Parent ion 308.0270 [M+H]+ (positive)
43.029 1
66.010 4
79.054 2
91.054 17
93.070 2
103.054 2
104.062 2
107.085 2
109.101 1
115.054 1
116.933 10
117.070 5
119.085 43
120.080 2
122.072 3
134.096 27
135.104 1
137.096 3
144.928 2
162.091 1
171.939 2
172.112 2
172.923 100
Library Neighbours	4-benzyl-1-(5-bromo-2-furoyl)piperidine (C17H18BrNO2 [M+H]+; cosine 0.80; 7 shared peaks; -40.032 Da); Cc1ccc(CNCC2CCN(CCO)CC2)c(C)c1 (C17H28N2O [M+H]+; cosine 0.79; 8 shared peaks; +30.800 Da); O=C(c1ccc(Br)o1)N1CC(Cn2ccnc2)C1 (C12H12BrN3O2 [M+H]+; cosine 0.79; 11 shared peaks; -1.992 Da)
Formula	C14H14BrNO2
Fragments	172.923 C5H2BrO2+; 134.096 C9H12N+; 119.085 C9H11+; 117.070 C9H9+; 116.933 C3H2Br+
Rdbe	8
Groups	amide; benzene ring; furan; aryl bromide
Smiles	Cc1cc(C)c(NC(=O)c2ccc(Br)o2)c(C)c1
Name	5-bromo-N-mesityl-2-furamide
Instrument	Orbitrap ID-X
Collision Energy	NCE 60
